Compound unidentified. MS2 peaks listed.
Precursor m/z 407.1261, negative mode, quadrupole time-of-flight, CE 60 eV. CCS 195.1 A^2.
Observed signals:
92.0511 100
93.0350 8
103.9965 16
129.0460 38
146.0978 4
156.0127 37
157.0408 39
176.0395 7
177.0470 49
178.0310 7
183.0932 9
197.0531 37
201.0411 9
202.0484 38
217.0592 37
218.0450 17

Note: [M-H]- assumed; M = 407.1261 + 1.0073 = 408.1334 Da.
189 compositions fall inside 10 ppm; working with C17H23F3N2O4S (+0.8 ppm; RDBE 6).
Main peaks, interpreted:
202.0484 C9H7F3NO-, loss of C8H15NO3S
156.0127 C6H6NO2S-, loss of C11H16F3NO2
92.0511 C6H6N-, loss of C11H16F3NO4S
The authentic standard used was 4-({[1-(1-hydroxy-2-methylpropyl)cyclopropyl]methyl}sulfamoyl)-N-(2,2,2-trifluoroethyl)benzamide, C17H23F3N2O4S, SMILES CC(C)C(O)C1(CNS(=O)(=O)c2ccc(C(=O)NCC(F)(F)F)cc2)CC1.
